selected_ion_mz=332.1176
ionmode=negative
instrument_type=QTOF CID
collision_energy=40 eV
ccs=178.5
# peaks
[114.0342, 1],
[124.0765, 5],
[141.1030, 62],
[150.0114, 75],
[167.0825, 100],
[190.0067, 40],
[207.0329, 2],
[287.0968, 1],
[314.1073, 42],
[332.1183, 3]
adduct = [M-H]-
formula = C17H20ClN3O2
groups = amide; benzene ring; indole; aryl chloride
smiles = NC(=O)C1(NC(=O)Cn2ccc3ccc(Cl)cc32)CCCCC1
